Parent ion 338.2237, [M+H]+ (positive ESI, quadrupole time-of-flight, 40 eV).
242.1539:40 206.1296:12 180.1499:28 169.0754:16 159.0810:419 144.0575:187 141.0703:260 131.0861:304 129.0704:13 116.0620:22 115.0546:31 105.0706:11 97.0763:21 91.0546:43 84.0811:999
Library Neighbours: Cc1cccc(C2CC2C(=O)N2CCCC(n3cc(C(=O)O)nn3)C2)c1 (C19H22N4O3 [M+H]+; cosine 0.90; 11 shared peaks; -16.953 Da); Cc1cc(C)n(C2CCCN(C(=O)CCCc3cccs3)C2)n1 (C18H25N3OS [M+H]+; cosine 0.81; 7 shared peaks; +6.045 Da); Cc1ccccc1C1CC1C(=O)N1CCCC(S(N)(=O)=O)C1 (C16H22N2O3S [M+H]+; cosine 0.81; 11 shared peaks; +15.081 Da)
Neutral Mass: 337.2154
Candidate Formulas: C21H27N3O (+3.0 ppm), C15H29F2N3O3 (-3.8 ppm), C11H25F2N9O (+4.2 ppm), C14H24FN9 (+7.6 ppm); 16 CHNOPSFCl formulas within 10 ppm
Formula: C21H27N3O
Fragments: 159.0810 C11H11O+; 144.0575 C8H6N3+; 141.0703 C11H9+; 131.0861 C10H11+; 84.0811 C5H10N+
Diagnostic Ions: 91.0546 = benzyl/tropylium, 84.0811 = tetrahydropyridinium (piperidine type)
Smiles: Cc1cccc(C2CC2C(=O)N2CCCC(n3nc(C)cc3C)C2)c1
